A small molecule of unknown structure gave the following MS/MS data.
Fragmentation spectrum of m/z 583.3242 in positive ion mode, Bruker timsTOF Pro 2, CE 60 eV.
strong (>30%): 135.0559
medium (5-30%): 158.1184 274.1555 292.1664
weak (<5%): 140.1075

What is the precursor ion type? [2M+H]+. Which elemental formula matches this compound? C15H21N3O3. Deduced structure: O=C(O)CCC1CCCN(C(=O)c2cc(C3CC3)[nH]n2)C1.
